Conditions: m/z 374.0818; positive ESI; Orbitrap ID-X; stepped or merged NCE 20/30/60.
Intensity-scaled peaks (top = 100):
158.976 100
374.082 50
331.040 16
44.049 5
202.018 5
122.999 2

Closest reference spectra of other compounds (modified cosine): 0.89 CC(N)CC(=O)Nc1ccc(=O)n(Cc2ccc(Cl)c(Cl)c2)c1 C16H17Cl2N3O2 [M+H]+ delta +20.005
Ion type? [M+H]+
Formula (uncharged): C19H17Cl2N3O
Main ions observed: 331.040 C17H13Cl2N2O+; 158.976 C7H5Cl2+; 44.049 C2H6N+
Predicted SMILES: CN1CC(c2nc3ccccc3n2Cc2ccc(Cl)c(Cl)c2)CC1=O
